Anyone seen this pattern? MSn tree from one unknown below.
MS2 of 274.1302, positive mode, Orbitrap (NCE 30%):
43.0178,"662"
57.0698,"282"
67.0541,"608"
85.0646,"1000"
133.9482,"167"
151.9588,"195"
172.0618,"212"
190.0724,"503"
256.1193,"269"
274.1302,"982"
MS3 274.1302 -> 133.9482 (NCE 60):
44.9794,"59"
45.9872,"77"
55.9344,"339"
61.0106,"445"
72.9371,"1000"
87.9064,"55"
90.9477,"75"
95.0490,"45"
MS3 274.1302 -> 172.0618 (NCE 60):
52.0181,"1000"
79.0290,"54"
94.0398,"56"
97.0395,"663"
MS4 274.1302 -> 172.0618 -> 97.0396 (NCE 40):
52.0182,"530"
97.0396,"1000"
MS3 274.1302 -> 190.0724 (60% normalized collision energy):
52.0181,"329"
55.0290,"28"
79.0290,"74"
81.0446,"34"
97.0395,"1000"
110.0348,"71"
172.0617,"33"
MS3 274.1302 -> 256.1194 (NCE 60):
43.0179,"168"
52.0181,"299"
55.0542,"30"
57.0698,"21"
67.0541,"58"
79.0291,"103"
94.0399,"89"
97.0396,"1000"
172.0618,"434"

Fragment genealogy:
C13H16N5O2+ -(C5H10O2)-> C8H6N5+
C13H16N5O2+ -(C5H8O)-> C8H8N5O+
C13H16N5O2+ -(H2O)-> C13H14N5O+
Selected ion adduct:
[M+H]+
Neutral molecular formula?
C13H15N5O2
Propose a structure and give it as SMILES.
O=C(Nc1cnn(CC2CCCO2)c1)c1cnccn1
